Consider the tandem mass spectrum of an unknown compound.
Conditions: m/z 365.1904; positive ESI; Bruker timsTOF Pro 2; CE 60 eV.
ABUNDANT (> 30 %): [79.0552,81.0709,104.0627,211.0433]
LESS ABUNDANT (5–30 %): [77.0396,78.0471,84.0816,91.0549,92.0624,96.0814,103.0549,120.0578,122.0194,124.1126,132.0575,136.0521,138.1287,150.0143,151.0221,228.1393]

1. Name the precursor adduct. [M+H]+
2. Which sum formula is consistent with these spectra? C19H28N2O3S
3. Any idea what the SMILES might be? O=S(C)(=O)c1cc(C(=O)NCC2CCCCN2C2CC2)ccc1CC
